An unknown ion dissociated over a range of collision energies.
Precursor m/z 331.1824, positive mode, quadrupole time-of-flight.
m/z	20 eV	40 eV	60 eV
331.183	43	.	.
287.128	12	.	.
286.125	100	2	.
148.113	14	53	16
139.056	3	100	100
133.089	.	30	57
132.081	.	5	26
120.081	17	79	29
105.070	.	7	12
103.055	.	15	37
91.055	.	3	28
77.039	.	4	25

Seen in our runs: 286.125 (C17H17FNO2+) tops the low-energy scan, 139.056 (C8H8FO+) tops the high-energy scan.
adduct: [M+H]+
fragments: 286.125 C17H17FNO2+, 139.056 C8H8FO+, 133.089 C9H11N+, 132.081 C9H10N+, 120.081 C8H10N+, 105.070 C8H9+, 103.055 C8H7+, 91.055 C7H7+
formula: C19H23FN2O2
smiles: C(CN(C)C)(NC(=O)Cc1ccc(OC)c(F)c1)c1ccccc1
